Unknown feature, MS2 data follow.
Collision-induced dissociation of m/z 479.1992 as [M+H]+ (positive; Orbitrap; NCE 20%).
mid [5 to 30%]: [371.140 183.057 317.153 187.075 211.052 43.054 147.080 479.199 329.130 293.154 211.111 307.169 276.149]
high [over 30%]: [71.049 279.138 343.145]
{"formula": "C26H32ClFO5", "class": "Pregnane steroids", "groups": "ester; ketone; steroid-type tetracycle", "smiles": "CCCC(=O)OC1(C(=O)CCl)C(C)CC2C3CCC4=CC(=O)C=CC4(C)C3(F)C(=O)CC21C", "name": "clobetasone butyrate"}
